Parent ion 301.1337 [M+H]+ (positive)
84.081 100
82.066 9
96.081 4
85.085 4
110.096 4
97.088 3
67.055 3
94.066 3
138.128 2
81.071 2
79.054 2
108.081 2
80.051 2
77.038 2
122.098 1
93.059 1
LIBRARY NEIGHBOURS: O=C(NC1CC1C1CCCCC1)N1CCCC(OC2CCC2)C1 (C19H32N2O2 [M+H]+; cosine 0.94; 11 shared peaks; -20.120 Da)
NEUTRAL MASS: 300.1256
FORMULA: C12H20N4O3S
FRAGMENTS: 84.081 C5H10N+, 82.066 C5H8N+
SMILES: O=S(=O)(CC1CC1)N1CCCC(n2cc(CO)nn2)C1
INSTRUMENT: Bruker timsTOF Pro 2
COLLISION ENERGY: 60 eV
CCS: 166.7
